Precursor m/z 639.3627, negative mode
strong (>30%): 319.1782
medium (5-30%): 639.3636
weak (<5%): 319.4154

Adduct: [2M-H]-
Formula: C16H24N4O3
Fragments: 319.1782 C16H23N4O3-
Rdbe: 7
Instrument: Bruker timsTOF Pro 2
Collision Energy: 20 eV
Ccs: 274.1
